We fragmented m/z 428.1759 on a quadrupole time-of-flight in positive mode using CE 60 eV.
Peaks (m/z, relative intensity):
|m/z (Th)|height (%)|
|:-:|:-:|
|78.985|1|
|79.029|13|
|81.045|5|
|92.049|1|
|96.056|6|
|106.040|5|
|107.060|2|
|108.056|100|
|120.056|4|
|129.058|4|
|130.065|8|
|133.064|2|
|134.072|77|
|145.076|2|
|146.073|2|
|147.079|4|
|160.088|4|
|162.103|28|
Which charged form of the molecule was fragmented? [M+H]+
What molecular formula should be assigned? C21H25N5O3S
Translate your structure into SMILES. CN(Cc1coc(-c2ccc(S(C)(=O)=O)cc2)n1)C1CCN(c2ncccn2)CC1
Compound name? N-{[2-(4-methanesulfonylphenyl)-1,3-oxazol-4-yl]methyl}-N-methyl-1-(pyrimidin-2-yl)piperidin-4-amine
